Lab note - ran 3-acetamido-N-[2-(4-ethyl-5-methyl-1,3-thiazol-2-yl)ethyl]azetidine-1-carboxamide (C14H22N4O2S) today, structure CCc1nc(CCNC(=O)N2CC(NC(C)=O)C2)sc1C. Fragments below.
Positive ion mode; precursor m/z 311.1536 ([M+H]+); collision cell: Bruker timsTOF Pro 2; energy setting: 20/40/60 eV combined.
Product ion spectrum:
BEGIN PEAKS
115.0874 = 194
126.0381 = 45
139.0459 = 94
141.0627 = 200
154.0696 = 425
171.0958 = 21
197.0756 = 1000
311.1550 = 29
END PEAKS
